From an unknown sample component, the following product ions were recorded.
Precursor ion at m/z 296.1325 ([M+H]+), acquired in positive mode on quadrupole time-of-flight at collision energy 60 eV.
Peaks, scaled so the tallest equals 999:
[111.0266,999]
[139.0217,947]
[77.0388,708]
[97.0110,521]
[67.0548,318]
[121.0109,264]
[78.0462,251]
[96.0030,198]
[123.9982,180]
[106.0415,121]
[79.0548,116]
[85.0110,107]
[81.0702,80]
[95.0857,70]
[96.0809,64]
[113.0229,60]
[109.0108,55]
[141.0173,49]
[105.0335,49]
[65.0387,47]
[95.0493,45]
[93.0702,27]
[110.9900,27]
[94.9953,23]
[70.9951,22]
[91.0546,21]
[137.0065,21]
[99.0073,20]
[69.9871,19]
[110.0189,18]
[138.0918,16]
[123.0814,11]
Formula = C15H21NO3S
Smiles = s1ccc(CC)c1C(=O)N1CCCC(CCC(=O)O)C1
